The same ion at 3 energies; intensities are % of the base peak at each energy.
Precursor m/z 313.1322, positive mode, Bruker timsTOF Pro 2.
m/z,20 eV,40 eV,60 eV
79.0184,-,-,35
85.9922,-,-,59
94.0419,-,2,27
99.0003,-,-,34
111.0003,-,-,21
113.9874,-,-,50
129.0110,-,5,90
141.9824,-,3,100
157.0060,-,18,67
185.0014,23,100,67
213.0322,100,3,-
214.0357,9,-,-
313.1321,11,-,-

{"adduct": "[M+H]+", "fragments": "213.0322 C10H10ClO3+; 185.0014 C8H6ClO3+; 157.0060 C7H6ClO2+; 129.0110 C6H6ClO+; 111.0003 C6H4Cl+; 79.0184 C5H3O+", "formula": "C15H21ClN2O3", "smiles": "CCOc1c(Cl)cc(C(=O)N2CCNCC2C)cc1OC"}
